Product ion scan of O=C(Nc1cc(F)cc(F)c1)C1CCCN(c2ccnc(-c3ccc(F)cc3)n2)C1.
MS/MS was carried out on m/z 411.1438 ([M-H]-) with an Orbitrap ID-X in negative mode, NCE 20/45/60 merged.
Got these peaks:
abundant: 128.0310, 214.0778, 411.1436 | less abundant: 187.0668, 188.0621 | low abundance: 256.1248, 270.1040
